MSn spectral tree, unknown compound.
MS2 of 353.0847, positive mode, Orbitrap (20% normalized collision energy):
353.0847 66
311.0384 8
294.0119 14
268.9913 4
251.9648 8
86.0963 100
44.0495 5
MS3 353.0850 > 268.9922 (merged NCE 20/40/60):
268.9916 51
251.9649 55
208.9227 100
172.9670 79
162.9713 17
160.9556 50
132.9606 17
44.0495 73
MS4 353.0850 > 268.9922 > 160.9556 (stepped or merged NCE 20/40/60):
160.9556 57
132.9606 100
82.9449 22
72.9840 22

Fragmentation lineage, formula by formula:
C14H23Cl2N2O2S+ -(C6H12)-> C8H11Cl2N2O2S+
{"adduct": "[M+H]+", "formula": "C14H22Cl2N2O2S", "smiles": "O=S(=O)(c1ccc(Cl)cc1Cl)N(CCNC(C)C)C(C)C"}
